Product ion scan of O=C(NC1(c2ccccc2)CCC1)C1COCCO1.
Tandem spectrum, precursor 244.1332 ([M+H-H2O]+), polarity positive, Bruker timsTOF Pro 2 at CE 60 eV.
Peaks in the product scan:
Tall: m/z 91.0546 [C7H7+]
Medium: m/z 131.0856 [C10H11+],129.0700 [C10H9+],128.0620 [C10H8+],116.0623 [C9H8+],115.0542 [C9H7+]
Short: m/z 127.0543 [C10H7+],103.0544 [C8H7+],77.0387 [C6H5+]
CCS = 153.5
